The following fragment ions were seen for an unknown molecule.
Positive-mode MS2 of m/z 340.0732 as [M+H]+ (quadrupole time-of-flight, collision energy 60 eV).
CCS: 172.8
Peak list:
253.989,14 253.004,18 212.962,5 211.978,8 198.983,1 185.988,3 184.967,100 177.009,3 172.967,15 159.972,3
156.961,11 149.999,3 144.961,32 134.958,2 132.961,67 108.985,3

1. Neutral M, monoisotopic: 339.0654
2. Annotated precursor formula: C14H16Cl2N5O+
3. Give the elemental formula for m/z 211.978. C8H4Cl2N3+
4. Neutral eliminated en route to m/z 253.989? C4H10N2
5. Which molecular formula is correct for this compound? C14H15Cl2N5O
6. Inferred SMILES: Cc1nc(C(=O)N2CCNCC2)nn1-c1c(Cl)cccc1Cl
